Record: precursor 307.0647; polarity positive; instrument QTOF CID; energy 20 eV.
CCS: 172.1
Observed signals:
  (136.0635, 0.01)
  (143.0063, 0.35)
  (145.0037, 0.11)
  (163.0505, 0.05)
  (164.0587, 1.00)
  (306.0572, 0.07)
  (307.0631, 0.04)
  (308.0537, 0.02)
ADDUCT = [M+H]+
FORMULA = C15H12ClFN2O2
SMILES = O=C1COc2cc(NCc3ccc(F)c(Cl)c3)ccc2N1
